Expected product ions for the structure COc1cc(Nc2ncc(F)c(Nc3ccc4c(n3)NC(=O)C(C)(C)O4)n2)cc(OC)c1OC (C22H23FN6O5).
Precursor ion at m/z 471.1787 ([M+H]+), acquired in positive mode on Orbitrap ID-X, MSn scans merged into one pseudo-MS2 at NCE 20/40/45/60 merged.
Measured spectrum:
# S [over 30%]
471.179 [C22H24FN6O5+]
# M [5 to 30%]
69.033 [C4H5O+] / 195.077 / 393.132 / 441.133 [C20H18FN6O5+] / 451.174 [C22H23N6O5+]
# W [up to 5%]
215.093 / 219.088 / 240.089 [C12H10N5O+] / 263.094 [C12H12FN4O2+] / 361.105 / 362.113 / 367.129 / 378.108 / 405.133 / 421.127 [C20H17N6O5+]
